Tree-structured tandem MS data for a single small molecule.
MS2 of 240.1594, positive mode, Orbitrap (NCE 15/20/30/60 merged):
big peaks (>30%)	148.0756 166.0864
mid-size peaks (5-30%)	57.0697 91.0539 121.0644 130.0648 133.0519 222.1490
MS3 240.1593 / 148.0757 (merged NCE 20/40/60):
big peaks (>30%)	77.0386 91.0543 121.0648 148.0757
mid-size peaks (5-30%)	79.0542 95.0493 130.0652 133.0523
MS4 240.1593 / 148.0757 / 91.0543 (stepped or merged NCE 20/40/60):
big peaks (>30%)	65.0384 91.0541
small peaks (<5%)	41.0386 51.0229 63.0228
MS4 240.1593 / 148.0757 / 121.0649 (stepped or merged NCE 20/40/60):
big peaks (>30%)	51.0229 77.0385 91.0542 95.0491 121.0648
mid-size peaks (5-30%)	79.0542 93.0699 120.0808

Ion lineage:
C13H22NO3+, minus C4H12O2 gives C9H10NO+, minus C2H3NO gives C7H7+
C13H22NO3+, minus C4H12O2 gives C9H10NO+, minus CHN gives C8H9O+
{"adduct": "[M+H]+", "formula": "C13H21NO3", "class": "Benzene and substituted derivatives / Benzyl alcohols", "smiles": "CC(C)(C)NCC(O)c1ccc(O)c(CO)c1", "name": "Salbutamol"}
